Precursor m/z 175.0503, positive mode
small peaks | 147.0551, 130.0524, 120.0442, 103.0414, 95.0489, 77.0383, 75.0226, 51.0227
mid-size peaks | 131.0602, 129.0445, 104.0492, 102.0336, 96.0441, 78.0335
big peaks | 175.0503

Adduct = [M+H]+
Formula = C9H6N2O2
Precursor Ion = C9H7N2O2+
Groups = carboxylic acid, pyridine
Smiles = O=C(O)c1ccnc2ccncc12
Instrument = Orbitrap ID-X
Collision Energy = merged NCE 20/60
